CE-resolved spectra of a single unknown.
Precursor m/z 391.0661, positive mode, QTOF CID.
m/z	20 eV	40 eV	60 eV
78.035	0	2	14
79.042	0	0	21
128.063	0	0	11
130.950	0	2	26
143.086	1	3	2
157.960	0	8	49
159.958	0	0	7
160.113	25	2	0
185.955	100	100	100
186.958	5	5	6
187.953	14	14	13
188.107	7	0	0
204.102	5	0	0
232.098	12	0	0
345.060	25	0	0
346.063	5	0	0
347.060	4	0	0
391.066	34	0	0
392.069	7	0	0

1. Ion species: [M+H]+
2. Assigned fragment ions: 345.060 C17H18BrN2O+; 232.098 C13H14NO3+; 185.955 C6H5BrNO+; 160.113 C11H14N+; 157.960 C5H5BrN+; 128.063 C10H8+; 79.042 C5H5N+; 78.035 C5H4N+
3. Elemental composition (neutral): C18H19BrN2O3
4. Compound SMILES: Cn1cc(Br)cc1C(=O)N1CCC(C(=O)O)(c2ccccc2)CC1
